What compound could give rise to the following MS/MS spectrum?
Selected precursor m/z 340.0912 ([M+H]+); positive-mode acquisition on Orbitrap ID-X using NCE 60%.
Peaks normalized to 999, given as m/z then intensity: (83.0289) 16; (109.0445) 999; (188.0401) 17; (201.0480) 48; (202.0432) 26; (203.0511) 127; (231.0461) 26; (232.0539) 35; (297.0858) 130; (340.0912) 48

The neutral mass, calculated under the [M+H]+ assumption, is 340.0912 - 1.0073 = 339.0839 Da.
There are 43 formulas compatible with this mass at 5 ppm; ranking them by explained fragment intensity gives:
C10H10FN9O4 -0.2 ppm, 100%
C18H14FN3OS -0.7 ppm, 100%
C12H13F4N3O4 -0.9 ppm, 100%
The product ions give C18H14FN3OS and C10H10FN9O4 the same support; formula: C18H14FN3OS (-0.7 ppm, RDBE 13).
Interpreting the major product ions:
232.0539 C11H10N3OS+, loss of C7H5F
203.0511 C10H9N3S+, loss of C8H6FO
109.0445 C7H6F+, loss of C11H9N3OS; fluorobenzyl
Fragments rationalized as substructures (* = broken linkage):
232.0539 *n1cnc2c(sc3nc(C)cc(C)c32)c1=O
109.0445 *Cc1ccc(F)cc1
Answer: C18H14FN3OS, c12sc3nc(C)cc(C)c3c1ncn(Cc1ccc(F)cc1)c2=O
